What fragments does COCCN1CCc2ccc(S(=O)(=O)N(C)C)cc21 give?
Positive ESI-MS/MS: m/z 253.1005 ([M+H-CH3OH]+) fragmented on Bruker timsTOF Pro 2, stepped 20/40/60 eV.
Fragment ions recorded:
m_z <- c(77.0390, 78.0464, 91.0539, 103.0548, 115.0529, 117.0581, 117.0664, 127.0521, 130.0657, 143.0736, 144.0810, 145.0888, 253.1013)
intensity <- c(6, 8, 10, 17, 2, 7, 2, 3, 19, 12, 80, 100, 94)
annotation <- c("C6H5+", "C6H6+", "C7H7+", "C8H7+", "C9H7+", "C8H7N+", NA, NA, "C9H8N+", "C10H9N+", "C10H10N+", "C10H11N+", "C12H17N2O2S+")
